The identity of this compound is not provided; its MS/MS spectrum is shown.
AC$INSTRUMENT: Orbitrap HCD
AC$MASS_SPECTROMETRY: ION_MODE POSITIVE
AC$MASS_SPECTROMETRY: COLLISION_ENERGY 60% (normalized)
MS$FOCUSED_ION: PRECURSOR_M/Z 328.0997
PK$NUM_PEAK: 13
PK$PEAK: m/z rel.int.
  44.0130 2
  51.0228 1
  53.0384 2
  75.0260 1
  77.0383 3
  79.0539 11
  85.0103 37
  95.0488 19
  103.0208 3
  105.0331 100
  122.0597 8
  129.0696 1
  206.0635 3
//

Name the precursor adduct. [M+H]+. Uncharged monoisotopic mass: 327.0929. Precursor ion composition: C18H18NO3S+. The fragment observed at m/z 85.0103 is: C4H5S+. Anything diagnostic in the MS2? 105.0331 = benzoyl, 77.0383 = phenyl. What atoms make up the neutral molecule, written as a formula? C18H17NO3S. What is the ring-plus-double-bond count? 11. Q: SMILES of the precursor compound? c1ccccc1C(=O)OC1CSCC1NC(=O)c1ccccc1.
